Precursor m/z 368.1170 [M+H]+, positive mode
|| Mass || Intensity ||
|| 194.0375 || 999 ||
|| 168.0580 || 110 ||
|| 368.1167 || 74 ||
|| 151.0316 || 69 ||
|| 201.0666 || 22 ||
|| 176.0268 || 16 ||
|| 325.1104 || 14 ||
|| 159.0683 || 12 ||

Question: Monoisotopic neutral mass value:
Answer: 367.1088
Question: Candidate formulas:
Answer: C18H23ClNO3P (-1.9 ppm), C20H18ClN3O2 (+2.6 ppm), C12H22ClN5O4S (+4.4 ppm), C16H14ClN9 (+10.0 ppm); 109 CHNOPSFCl formulas within 10 ppm
Question: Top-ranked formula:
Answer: C20H18ClN3O2
Question: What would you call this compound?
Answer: 5-chloro-N-(3-methyl-5-phenyl-1,2-oxazol-4-yl)-1,2,3,4-tetrahydroisoquinoline-2-carboxamide
Question: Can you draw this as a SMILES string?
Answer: Cc1noc(-c2ccccc2)c1NC(=O)N1CCc2c(Cl)cccc2C1
Question: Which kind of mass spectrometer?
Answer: Bruker timsTOF Pro 2
Question: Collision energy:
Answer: 20 eV
Question: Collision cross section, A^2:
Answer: 187.2
